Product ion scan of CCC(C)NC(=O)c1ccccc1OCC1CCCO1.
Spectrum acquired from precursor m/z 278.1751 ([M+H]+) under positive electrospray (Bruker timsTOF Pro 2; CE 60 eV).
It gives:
65.0385/21
67.0545/15
77.0388/70
79.0541/7
83.0492/46
85.0647/5
91.0548/26
93.0342/30
95.0496/36
103.0546/11
105.0333/8
107.0500/17
115.0547/19
117.0708/5
121.0290/100
123.0450/5
131.0489/15
133.0287/10
135.0444/10
159.0445/6
Collision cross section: 166.4
